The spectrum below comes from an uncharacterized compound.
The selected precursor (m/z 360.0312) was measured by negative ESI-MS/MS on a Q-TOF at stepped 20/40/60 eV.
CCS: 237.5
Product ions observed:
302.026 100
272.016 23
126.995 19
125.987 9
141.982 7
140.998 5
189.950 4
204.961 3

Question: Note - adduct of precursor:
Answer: [M-H]-
Question: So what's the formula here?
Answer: C14H16ClNO6S
Question: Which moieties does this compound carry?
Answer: carboxylic acid, sulfonamide, benzene ring, aryl chloride
Question: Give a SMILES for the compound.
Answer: O=C(O)COc1ccc(S(=O)(=O)NCC2=CCCOC2)cc1Cl
